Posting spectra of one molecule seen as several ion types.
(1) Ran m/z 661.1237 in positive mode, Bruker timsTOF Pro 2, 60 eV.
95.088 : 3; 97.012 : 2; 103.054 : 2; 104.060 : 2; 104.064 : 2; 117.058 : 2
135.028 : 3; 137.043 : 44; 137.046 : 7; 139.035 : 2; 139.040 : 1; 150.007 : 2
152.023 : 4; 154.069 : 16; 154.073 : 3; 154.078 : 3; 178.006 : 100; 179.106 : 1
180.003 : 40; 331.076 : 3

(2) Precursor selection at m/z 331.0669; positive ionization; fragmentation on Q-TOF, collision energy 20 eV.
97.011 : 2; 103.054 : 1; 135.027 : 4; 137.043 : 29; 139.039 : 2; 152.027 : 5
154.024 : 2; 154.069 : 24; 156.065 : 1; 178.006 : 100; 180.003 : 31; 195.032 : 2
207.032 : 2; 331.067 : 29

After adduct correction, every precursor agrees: 330.0582 from 661.1237 as [2M+H]+, 330.0596 from 331.0669 as [M+H]+.
Q: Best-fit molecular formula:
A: C17H15ClN2OS
Q: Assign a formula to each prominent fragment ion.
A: from the [2M+H]+ precursor, 178.006 C9H5ClNO+; 154.069 C8H12NS+; 137.043 C8H9S+
Q: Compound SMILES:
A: O=C(c1[nH]c2ccccc2c1Cl)N1CC(Cc2ccsc2)C1
Q: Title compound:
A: 3-chloro-2-{3-[(thiophen-3-yl)methyl]azetidine-1-carbonyl}-1H-indole
